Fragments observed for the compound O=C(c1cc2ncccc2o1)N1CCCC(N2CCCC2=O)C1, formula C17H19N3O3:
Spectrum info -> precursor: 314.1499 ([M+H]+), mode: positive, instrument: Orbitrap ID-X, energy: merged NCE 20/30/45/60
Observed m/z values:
**Abundant (>30%)** 146.024 [C8H4NO2+]	314.151 [C17H20N3O3+]
**Less abundant (5-30%)** 98.060 [C5H8NO+]	151.123 [C9H15N2+]	195.113 [C10H15N2O2+]	229.098 [C13H13N2O2+]
**Low abundance (<5%)** 67.054 [C5H7+]	175.051 [C9H7N2O2+]
